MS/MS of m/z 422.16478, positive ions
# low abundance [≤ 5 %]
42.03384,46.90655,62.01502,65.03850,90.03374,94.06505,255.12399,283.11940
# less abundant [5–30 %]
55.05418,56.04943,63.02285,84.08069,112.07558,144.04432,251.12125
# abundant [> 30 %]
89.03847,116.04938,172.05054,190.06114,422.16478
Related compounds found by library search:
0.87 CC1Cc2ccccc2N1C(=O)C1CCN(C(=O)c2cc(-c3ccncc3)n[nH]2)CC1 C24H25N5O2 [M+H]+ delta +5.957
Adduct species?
[M+H]+
Composition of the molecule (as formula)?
C22H23N5O2S
Fragment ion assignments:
172.05054 C9H6N3O+; 144.04432 C9H6NO+; 116.04938 C8H6N+; 112.07558 C6H10NO+; 63.02285 C5H3+
Diagnostic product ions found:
84.08069 = tetrahydropyridinium (piperidine type)
Identify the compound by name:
N-[3-(METHYLSULFANYL)PHENYL]-1-[5-(PYRIDIN-4-YL)-1H-PYRAZOLE-3-CARBONYL]PIPERIDINE-4-CARBOXAMIDE
Elucidated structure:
O=C(Nc1cccc(SC)c1)C1CCN(C(=O)c2cc(-c3ccncc3)n[nH]2)CC1
Instrument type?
Orbitrap ID-X, MSn scans merged into one pseudo-MS2
Energy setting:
merged NCE 20/40/45/60
